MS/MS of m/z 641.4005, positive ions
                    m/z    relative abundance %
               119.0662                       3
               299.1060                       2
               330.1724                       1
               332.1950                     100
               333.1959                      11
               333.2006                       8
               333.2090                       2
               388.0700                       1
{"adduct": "[2M+Na]+", "neutral_mass": "309.2052", "formula": "C16H27N3O3", "fragments": "332.1950 C16H27N3NaO3+", "instrument": "Bruker timsTOF Pro 2", "collision_energy": "40 eV", "ccs": "242.6"}
